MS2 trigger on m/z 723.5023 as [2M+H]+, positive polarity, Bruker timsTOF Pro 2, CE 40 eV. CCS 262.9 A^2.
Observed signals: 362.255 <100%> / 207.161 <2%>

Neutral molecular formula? C19H31N5O2. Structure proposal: CCC(C)C(NC(C)=O)C(=O)N1CCn2c(C3CCCC3)nnc2C1C.
